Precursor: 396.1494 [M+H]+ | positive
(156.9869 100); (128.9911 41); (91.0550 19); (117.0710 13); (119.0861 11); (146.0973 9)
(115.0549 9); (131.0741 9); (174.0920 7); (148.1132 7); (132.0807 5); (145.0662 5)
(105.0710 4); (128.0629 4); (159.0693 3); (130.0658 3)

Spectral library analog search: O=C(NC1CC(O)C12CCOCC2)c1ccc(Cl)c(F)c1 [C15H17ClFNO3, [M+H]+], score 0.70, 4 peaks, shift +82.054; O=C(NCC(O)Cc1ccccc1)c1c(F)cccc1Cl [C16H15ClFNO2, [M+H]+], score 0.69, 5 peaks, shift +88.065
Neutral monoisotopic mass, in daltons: 395.1412
Candidate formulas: C19H23ClFN3O3 (+2.3 ppm), C16H27Cl2F4NO (+3.9 ppm), C24H23ClFNO (-7.8 ppm), C18H31Cl2NO2S (-7.9 ppm); 128 CHNOPSFCl formulas within 10 ppm
Which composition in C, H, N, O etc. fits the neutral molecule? C19H23ClFN3O3
Major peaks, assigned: 156.9869 C7H3ClFO+; 132.0807 C9H10N+; 128.9911 C6H3ClF+
Annotation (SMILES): CNC(=O)C12CC(CNC(=O)c3cc(F)cc(Cl)c3)(C1)OC21CCNCC1
Instrument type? Bruker timsTOF Pro 2
Energy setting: 60 eV
CCS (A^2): 200.6
